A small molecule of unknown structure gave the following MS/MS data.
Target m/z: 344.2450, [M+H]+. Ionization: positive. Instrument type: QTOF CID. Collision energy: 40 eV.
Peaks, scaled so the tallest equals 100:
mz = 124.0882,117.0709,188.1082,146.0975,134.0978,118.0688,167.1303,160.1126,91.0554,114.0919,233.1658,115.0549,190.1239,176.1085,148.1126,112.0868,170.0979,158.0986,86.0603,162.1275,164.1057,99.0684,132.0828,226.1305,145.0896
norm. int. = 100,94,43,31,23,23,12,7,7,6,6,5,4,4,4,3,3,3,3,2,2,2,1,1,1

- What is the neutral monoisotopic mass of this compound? 343.2372
- Which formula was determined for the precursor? C19H30N5O+
- Label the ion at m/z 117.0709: C9H9+
- Key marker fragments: 91.0554 = benzyl/tropylium
- What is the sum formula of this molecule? C19H29N5O
- Contained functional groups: tertiary amine; benzene ring; morpholine
- What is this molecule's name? [(5-ethyl-4-methyl-4H-1,2,4-triazol-3-yl)methyl](methyl){[(2S,3S)-4-methyl-3-phenylmorpholin-2-yl]methyl}amine
- Structure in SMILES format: CCc1nnc(CN(C)CC2OCCN(C)C2c2ccccc2)n1C
